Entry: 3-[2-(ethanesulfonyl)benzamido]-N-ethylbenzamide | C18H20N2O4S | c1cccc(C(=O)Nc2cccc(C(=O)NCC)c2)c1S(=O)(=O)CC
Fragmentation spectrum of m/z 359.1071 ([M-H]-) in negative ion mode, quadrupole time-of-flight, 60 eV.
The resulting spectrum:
- MAJOR, over 30%: 92.0509 [C6H6N-] 103.0554 163.0880 [C9H11N2O-]
- MODERATE, 5 to 30%: 63.9631 [O2S-] 93.0021 [C2H5O2S-] 141.0011 [C6H5O2S-] 195.0144
- MINOR, up to 5%: 77.0402 [C6H5-] 118.0305 [C7H4NO-] 147.0437
